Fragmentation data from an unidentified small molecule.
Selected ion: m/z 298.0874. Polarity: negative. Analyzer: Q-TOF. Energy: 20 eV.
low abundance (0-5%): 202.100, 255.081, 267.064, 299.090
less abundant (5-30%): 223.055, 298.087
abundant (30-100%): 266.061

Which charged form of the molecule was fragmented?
[M-H]-
Anyone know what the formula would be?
C12H17N3O4S
Resolved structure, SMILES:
COC(=O)Nc1ccc(S(=O)(=O)NC2CCNC2)cc1
